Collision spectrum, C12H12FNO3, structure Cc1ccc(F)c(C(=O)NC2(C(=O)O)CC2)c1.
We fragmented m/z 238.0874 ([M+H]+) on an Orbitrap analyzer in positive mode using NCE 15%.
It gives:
s (30-100%): m/z 137.0397 [C8H6FO+]	192.0820 [C11H11FNO+]	220.0770 [C12H11FNO2+]
m (5-30%): m/z 56.0494 [C3H6N+]	238.0875 [C12H13FNO3+]
